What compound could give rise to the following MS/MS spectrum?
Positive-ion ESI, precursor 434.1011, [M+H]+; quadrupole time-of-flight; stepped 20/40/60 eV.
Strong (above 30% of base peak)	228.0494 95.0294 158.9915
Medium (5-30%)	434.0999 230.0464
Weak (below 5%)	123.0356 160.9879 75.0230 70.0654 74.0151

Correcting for [M+H]+, the parent compound comes out at 434.1011 - 1.0073 = 433.0938 Da.
Even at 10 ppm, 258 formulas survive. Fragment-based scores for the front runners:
C13H17F5N5O4P 0.0 ppm, 100%
C16H17F2N3O9 +1.2 ppm, 100%
C13H18F3N3O10 -1.4 ppm, 100%
C20H20FN3O3S2 +1.9 ppm, 100%
Coverage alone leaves C20H20FN3O3S2 and C16H17F2N3O9 tied. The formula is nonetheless C20H20FN3O3S2 (+1.9 ppm, RDBE 12).
Here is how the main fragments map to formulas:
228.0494 C10H11FNO2S+, loss of C10H10N2OS
158.9915 C6H4FO2S+, loss of C14H17N3OS
95.0294 C6H4F+, loss of C14H17N3O3S2
Substructures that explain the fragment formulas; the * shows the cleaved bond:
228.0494 *C1CCCN1S(=O)(=O)c1ccc(F)cc1
158.9915 *S(=O)(=O)c1ccc(F)cc1
95.0294 *c1ccc(F)cc1
Record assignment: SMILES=N#CCCSc1ccccc1NC(=O)C1CCCN1S(=O)(=O)c1ccc(F)cc1; formula=C20H20FN3O3S2
